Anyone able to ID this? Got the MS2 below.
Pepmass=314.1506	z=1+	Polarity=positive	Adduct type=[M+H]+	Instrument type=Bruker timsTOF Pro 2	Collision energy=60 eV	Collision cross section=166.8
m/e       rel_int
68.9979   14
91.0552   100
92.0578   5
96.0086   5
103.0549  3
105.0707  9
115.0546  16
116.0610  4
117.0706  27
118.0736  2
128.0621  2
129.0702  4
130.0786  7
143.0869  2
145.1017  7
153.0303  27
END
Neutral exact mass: 313.1426. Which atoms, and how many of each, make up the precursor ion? C17H20N3O3+. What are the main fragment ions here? 153.0303 C6H5N2O3+, 117.0706 C9H9+, 115.0546 C9H7+, 105.0707 C8H9+, 91.0552 C7H7+. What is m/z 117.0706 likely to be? C9H9+. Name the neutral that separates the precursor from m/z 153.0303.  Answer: C11H15N. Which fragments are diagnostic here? 91.0552 = benzyl/tropylium. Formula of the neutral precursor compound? C17H19N3O3. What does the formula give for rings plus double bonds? 10. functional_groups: amide; benzene ring; pyrrolidine; pyrimidine. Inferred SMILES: Cn1c(=O)[nH]cc(C(=O)N2CCCC2Cc2ccccc2)c1=O.
